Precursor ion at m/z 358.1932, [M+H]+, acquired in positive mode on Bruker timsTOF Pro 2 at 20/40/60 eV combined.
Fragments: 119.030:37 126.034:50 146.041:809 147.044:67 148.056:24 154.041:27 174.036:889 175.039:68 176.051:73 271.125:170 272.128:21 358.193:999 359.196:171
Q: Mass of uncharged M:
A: 357.1853
Q: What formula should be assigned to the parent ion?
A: C20H25FN3O2+
Q: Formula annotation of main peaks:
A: 271.125 C16H16FN2O+; 176.051 C10H7FNO+; 174.036 C10H5FNO+; 146.041 C9H5FN+; 126.034 C9H4N+
Q: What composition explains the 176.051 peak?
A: C10H7FNO+
Q: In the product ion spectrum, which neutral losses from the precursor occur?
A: C4H9NO (morpholine) to 271.125
Q: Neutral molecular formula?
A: C20H24FN3O2
Q: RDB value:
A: 10
Q: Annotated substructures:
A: amide; tertiary amine; benzene ring; pyridine; piperidine; morpholine; aryl fluoride
Q: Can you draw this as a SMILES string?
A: n1cc(C(=O)N2CCC(CN3CCOCC3)CC2)cc2cc(F)ccc12
